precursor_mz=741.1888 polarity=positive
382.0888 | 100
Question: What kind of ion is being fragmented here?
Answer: [2M+Na]+
Question: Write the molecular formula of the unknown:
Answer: C19H18FNO3S
Question: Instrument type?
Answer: Bruker timsTOF Pro 2
Question: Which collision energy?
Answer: 40 eV
Question: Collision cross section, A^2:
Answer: 254.0
